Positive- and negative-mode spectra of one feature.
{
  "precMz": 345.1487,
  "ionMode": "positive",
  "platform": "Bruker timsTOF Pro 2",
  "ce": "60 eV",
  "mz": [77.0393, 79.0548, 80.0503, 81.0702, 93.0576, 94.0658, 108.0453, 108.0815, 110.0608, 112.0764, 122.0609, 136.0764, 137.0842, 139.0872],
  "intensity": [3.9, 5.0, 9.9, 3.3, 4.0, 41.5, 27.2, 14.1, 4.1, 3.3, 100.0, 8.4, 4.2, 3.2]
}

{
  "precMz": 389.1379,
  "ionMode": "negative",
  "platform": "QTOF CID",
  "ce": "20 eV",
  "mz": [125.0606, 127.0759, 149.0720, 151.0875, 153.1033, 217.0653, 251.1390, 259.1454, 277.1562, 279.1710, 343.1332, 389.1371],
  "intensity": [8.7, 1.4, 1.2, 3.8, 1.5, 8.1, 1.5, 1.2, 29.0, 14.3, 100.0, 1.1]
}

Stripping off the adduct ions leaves 344.1414 from 345.1487 as [M+H]+, 344.1397 from 389.1379 as [M+HCOO]-.
Question: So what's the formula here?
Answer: C15H24N2O5S
Question: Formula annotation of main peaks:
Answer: from the [M+HCOO]- precursor, 343.1332 C15H23N2O5S-, 279.1710 C15H23N2O3-, 277.1562 C15H21N2O3-, 217.0653 C8H13N2O3S-, 125.0606 C7H9O2-
Question: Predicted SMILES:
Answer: N1(C(=O)C2(O)CC(C)(C)C2)CC2(C1)C(C(=O)NC)CCS2(=O)=O
